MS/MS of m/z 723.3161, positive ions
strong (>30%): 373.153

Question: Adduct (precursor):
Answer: [2M+Na]+
Question: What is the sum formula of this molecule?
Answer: C21H22N2O3
Question: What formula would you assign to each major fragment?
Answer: 373.153 C21H22N2NaO3+
Question: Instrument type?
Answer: Bruker timsTOF Pro 2
Question: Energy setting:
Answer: 20 eV
Question: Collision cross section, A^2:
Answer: 265.9
